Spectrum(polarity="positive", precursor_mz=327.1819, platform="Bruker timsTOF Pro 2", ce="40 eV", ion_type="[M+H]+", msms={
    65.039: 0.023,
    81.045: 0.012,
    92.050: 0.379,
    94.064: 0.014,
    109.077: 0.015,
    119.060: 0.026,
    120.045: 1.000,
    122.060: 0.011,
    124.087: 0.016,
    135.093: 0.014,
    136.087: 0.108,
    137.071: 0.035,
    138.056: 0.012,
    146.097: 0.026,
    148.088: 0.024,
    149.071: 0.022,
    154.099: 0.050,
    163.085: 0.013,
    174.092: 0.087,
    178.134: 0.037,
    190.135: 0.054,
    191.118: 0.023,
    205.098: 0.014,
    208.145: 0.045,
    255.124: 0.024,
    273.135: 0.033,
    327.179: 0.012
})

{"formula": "C18H22N4O2", "smiles": "Cc1ccncc1C(=O)NC1CCOC1c1cnn(CC2CC2)c1"}
